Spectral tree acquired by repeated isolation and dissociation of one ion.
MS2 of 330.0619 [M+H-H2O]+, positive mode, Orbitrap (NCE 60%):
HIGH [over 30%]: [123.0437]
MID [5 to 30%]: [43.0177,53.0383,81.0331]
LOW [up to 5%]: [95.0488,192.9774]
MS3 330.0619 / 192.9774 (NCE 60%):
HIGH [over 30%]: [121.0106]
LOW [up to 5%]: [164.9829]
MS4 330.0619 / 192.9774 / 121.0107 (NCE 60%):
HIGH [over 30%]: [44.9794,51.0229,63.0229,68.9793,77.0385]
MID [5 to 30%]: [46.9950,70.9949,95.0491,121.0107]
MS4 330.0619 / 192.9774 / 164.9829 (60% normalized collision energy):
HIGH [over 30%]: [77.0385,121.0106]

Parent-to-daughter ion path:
C17H16NO2S2+, minus C8H11NO gives C9H5OS2+, minus CO gives C8H5S2+
FORMULA	C17H17NO3S2
SMILES	Cc1cc(C(=O)NCC(O)c2ccc(-c3cccs3)s2)c(C)o1
